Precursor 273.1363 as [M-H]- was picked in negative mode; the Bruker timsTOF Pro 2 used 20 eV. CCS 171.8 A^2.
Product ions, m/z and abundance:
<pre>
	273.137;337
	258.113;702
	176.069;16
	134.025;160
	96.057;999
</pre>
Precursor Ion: C14H17N4O2-
Formula: C14H18N4O2
Smiles: COc1ccc(NC(=O)CCn2nc(C)nc2C)cc1
